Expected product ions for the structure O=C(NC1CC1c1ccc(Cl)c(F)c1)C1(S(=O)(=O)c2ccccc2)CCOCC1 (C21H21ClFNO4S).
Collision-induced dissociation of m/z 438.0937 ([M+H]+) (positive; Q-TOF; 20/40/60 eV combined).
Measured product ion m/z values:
strong (>30%): 125.0059 [C6H5OS+] 169.0218 [C9H7ClF+]
medium (5-30%): 134.0529 [C9H7F+] 266.0746 [C14H14ClFNO+] 97.0112 133.0452 [C9H6F+] 296.0849 [C15H16ClFNO2+] 438.0946 [C21H22ClFNO4S+] 195.0478 [C10H11O2S+] 297.0919 143.0121
weak (<5%): 223.0434 77.0391 [C6H5+] 225.0585 [C11H13O3S+] 198.0482 [C10H10ClFN+] 111.0444 [C6H7O2+] 83.0494 [C5H7O+] 253.0536 [C12H13O4S+] 270.0794 [C12H16NO4S+]
Collision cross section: 202.2
